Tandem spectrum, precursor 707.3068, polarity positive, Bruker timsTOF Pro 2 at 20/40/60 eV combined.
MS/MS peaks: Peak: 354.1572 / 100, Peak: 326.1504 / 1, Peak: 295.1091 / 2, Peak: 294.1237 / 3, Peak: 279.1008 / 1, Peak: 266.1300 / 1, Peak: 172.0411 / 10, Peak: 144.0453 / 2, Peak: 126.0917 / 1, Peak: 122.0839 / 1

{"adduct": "[2M+H]+", "neutral_mass": "353.1488", "formula": "C18H19N5O3", "fragments": "354.1572 C18H20N5O3+, 172.0411 C10H6NO2+", "groups": "amide; methoxy; benzene ring; pyridine; pyrrolidine", "smiles": "COC1CN(C(=O)c2cc(O)nc3ccccc23)CC1c1cn(C)nn1"}
